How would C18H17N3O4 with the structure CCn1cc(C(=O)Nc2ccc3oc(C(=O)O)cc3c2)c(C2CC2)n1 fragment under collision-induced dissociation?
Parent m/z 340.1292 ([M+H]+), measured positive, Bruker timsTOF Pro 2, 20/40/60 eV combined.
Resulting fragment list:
**Big peaks [> 30 %]** 163.088 340.130
**Mid-size peaks [5–30 %]** 80.050 107.061 135.056 135.093 137.108
**Small peaks [≤ 5 %]** 108.045 108.081 109.077 176.035
